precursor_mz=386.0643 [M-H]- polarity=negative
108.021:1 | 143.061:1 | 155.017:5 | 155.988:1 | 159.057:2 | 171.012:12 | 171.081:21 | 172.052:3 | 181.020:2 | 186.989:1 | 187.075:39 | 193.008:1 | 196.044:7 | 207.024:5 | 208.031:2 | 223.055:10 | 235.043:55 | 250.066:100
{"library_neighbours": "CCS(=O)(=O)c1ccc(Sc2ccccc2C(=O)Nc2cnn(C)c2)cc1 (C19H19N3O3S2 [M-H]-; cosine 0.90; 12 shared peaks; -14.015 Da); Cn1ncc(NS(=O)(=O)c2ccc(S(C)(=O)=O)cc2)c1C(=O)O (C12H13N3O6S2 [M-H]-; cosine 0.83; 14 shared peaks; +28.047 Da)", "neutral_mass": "387.0711", "formula": "C18H17N3O3S2", "smiles": "Cn1cc(NC(=O)c2ccccc2Sc2ccc(S(C)(=O)=O)cc2)cn1", "instrument": "Bruker timsTOF Pro 2", "collision_energy": "40 eV", "ccs": "189.5"}
